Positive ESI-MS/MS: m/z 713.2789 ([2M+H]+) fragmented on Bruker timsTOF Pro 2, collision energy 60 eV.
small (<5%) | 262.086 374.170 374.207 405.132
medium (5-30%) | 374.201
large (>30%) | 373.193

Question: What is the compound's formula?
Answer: C19H20N2O5
Question: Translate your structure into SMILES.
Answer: O=C(COc1ccccc1)NCC(=O)Nc1ccc2c(c1)OCCCO2
